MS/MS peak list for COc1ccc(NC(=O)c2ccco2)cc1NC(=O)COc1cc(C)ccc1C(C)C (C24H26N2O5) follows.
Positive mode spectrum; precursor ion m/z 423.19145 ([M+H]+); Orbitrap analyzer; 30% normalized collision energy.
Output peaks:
177.06592;100 C9H9N2O2+
245.09212;39 C13H13N2O3+
217.09734;19 C12H13N2O2+
163.11174;19 C11H15O+
233.09217;18 C12H13N2O3+
135.08034;5 C9H11O+
381.14359;4 C21H21N2O5+
121.06472;3 C8H9O+
149.05950;2 C9H9O2+
252.11680;2
